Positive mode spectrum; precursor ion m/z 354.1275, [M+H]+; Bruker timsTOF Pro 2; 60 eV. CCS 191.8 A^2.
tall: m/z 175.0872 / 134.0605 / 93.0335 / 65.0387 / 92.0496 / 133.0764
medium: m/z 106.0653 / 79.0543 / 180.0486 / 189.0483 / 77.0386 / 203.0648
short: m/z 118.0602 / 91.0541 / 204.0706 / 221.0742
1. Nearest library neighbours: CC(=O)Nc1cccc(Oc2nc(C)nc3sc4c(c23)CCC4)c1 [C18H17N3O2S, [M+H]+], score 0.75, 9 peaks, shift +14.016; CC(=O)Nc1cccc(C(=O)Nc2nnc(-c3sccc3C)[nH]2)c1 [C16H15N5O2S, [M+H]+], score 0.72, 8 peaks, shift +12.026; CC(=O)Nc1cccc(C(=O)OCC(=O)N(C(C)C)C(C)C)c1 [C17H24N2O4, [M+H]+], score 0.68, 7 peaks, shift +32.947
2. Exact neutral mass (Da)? 353.1198
3. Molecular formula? C19H19N3O2S
4. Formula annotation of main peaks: 134.0605 C8H8NO+; 106.0653 C7H8N+; 93.0335 C6H5O+; 92.0496 C6H6N+; 65.0387 C5H5+
5. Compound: N-[4-({5-methyl-8-thia-4,6-diazatricyclo[7.4.0.0,2,7]trideca-1(9),2,4,6-tetraen-3-yl}oxy)phenyl]acetamide
6. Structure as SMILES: CC(=O)Nc1ccc(Oc2nc(C)nc3sc4c(c23)CCCC4)cc1
